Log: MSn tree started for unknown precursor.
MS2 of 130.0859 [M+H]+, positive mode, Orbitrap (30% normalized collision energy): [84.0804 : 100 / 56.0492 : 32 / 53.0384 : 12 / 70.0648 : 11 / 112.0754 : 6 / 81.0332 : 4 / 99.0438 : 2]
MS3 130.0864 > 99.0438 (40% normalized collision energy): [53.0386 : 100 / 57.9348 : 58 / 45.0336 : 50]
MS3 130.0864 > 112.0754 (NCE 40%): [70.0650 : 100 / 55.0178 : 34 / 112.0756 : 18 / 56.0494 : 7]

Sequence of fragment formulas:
C6H12NO2+ -(CH5N)-> C5H7O2+
C6H12NO2+ -(H2O)-> C6H10NO+
Question: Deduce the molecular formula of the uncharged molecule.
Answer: C6H11NO2
Question: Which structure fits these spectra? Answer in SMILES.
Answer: CNC1(C(=O)O)CCC1
Question: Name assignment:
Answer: 1-(methylamino)cyclobutane-1-carboxylic acid
